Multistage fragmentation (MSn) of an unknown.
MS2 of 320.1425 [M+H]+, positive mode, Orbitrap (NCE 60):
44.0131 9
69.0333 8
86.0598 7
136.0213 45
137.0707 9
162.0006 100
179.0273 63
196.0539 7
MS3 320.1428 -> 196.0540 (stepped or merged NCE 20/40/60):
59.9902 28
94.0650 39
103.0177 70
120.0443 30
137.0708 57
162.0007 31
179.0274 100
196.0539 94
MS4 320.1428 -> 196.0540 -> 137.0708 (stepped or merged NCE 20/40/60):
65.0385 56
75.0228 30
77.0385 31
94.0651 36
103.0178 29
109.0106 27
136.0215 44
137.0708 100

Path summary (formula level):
C16H22N3O2S+ -(C8H12O)-> C8H10N3OS+ -(CHNS)-> C7H9N2O+
What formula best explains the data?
C16H21N3O2S
Report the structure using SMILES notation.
C(=O)(NC(C)(C)C)c1ccc(NC(=S)NC(=O)C2CC2)cc1
